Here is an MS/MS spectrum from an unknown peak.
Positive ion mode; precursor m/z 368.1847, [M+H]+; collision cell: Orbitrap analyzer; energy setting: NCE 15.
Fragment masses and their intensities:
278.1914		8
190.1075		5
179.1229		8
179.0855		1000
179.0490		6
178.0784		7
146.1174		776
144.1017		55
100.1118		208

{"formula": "C22H25NO4", "name": "Fmoc-N-Me-Ile-OH", "smiles": "C(C(=O)O)(C(C)CC)N(C)C(=O)OCC1c2ccccc2-c2ccccc21"}
